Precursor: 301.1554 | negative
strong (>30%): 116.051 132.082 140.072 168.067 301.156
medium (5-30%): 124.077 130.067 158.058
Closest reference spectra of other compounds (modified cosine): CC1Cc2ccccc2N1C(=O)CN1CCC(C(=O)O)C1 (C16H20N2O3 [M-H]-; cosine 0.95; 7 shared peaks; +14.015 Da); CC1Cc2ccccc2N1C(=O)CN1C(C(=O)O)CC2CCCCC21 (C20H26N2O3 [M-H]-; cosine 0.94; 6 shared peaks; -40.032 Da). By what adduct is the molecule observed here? [M-H]-. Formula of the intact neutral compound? C17H22N2O3. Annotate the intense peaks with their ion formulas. 168.067 C8H10NO3-; 140.072 C7H10NO2-; 132.082 C9H10N-. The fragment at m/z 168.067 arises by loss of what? C9H11N. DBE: 8. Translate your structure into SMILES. CC1Cc2ccccc2N1C(=O)CN1CCCC(C(=O)O)C1. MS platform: Bruker timsTOF Pro 2. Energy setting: stepped 20/40/60 eV. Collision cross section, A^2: 173.4.
